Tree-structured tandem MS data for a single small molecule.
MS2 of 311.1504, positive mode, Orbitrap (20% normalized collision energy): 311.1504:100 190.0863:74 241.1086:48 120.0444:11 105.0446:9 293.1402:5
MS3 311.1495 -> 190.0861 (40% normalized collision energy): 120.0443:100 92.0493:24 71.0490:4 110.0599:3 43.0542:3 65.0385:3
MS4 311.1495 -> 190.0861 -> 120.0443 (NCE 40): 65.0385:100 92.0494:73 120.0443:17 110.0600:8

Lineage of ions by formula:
C17H19N4O2+ -(C6H7N3)-> C11H12NO2+ -(C4H6O)-> C7H6NO+
Determine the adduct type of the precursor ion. [M+H]+
Elemental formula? C17H18N4O2
Resolved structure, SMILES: CCCC(=O)Nc1ccc(C(=O)NN=Cc2cccnc2)cc1
